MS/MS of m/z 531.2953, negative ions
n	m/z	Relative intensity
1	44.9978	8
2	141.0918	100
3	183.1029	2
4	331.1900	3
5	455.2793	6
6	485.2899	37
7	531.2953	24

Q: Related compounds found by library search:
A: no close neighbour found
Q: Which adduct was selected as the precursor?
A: [M+HCOO]-
Q: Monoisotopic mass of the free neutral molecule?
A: 486.2981
Q: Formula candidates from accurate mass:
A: C26H34N10 (+0.6 ppm), C29H42O6 (-2.1 ppm), C24H46Cl2F2N2O (+3.2 ppm), C22H42N6O4S (-3.6 ppm); 57 CHNOPSFCl formulas within 5 ppm
Q: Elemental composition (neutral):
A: C29H42O6
Q: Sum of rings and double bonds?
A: 9
Q: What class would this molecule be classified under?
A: Pregnane steroids
Q: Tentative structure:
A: CC12CCC(=O)C=C1CCC1C2C(O)CC2(C)C1CCC2(O)C(=O)COC(=O)CCC1CCCC1
Q: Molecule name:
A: Hydrocortisone cypionate
Q: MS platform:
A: Orbitrap ID-X
Q: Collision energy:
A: NCE 15%
